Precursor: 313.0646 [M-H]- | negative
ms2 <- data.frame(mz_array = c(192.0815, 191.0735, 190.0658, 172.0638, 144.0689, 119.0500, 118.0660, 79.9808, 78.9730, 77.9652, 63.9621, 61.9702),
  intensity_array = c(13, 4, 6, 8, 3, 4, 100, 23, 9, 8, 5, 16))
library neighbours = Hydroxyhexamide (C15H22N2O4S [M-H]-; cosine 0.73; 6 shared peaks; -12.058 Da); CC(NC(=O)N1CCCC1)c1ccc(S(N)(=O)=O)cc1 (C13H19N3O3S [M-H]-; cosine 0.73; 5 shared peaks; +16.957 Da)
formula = C16H14N2O3S
class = Benzene and substituted derivatives / Benzenesulfonamides
smiles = Cc1onc(-c2ccccc2)c1-c1ccc(S(N)(=O)=O)cc1
name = Valdecoxib
instrument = Orbitrap ID-X
collision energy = NCE 60%
